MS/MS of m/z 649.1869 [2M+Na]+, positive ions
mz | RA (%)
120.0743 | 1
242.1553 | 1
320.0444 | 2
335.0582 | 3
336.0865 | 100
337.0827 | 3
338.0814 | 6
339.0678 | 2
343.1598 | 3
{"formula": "C14H19NO5S", "instrument": "Bruker timsTOF Pro 2", "collision_energy": "20/40/60 eV combined", "ccs": "243.8"}
